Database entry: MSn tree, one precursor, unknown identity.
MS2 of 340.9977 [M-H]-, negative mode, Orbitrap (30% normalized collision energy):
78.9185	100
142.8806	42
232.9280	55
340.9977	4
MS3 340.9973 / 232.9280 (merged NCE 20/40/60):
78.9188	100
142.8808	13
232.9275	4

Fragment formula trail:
C13H14BrN2O2S-, minus C6H8N2 gives C7H6BrO2S-
1. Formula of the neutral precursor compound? C13H15BrN2O2S
2. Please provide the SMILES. c1cc(C)c(Br)c(S(=O)(=O)NC2(C#N)CC2(C)C)c1
